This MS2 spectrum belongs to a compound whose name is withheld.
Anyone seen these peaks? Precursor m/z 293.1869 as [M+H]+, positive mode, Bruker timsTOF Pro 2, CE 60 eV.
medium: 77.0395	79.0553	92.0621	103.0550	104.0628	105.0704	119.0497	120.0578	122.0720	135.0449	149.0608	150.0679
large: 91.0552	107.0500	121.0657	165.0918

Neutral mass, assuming [M+H]+: 293.1869 - 1.0073 = 292.1796 Da.
The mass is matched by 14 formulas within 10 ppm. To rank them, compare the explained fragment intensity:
C16H24N2O3 +3.2 ppm, 83%
C14H21FN6 -5.3 ppm, 23%
C9H21FN8O2 +8.5 ppm, 20%
C10H25N6O2P +6.7 ppm, 18%
With C16H24N2O3, the peak at m/z 121.0657 becomes C8H9O+; with C14H21FN6 it stays unassigned.
Formula C16H24N2O3 matches the most product ion signal (+3.2 ppm, 6 rings plus double bonds).
Fragments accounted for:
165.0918 C10H13O2+, loss of C6H12N2O
149.0608 C9H9O2+, loss of C7H16N2O
121.0657 C8H9O+, loss of C8H16N2O2; methoxybenzyl
120.0578 C8H8O+, loss of C8H17N2O2
119.0497 C8H7O+, loss of C8H18N2O2
107.0500 C7H7O+, loss of C9H18N2O2; hydroxybenzyl
103.0550 C8H7+, loss of C8H18N2O3
91.0552 C7H7+, loss of C9H18N2O3; benzyl/tropylium
77.0395 C6H5+, loss of C10H20N2O3; phenyl
Fragment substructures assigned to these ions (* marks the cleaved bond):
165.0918 *Cc1cc(OC)c(OC)cc1C
149.0608 *c1cc(OC)c(OC)cc1C
Candidate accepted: COc1cc(C)c(CN(C)C(=O)C2CCNC2)cc1OC, C16H24N2O3.
No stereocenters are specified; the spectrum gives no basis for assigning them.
